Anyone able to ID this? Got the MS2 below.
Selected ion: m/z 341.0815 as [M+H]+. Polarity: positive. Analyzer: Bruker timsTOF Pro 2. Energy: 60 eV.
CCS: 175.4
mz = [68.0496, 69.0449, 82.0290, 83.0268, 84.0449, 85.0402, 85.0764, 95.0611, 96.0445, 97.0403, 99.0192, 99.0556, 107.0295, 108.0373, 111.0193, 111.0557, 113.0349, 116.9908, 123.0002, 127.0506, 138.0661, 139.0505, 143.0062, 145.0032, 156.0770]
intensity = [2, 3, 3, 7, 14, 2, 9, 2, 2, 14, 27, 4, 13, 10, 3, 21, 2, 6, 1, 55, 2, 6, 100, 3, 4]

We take [M+H]+, so the intact neutral weighs 341.0815 - 1.0073 = 340.0742 Da.
Of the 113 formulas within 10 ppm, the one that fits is C14H14ClFN4O3 (+1.1 ppm, RDBE 9).
Given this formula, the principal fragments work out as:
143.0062 C7H5ClF+, loss of C7H10N4O3
127.0506 C5H7N2O2+, loss of C9H8ClFN2O
111.0557 C5H7N2O+, loss of C9H8ClFN2O2
99.0192 C3H3N2O2+, loss of C11H12ClFN2O
84.0449 C4H6NO+, loss of C10H9ClFN3O2
This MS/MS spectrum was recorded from O=C(NCc1c(F)cccc1Cl)N1CCC2(C1)NC(=O)NC2=O, which has the formula C14H14ClFN4O3.
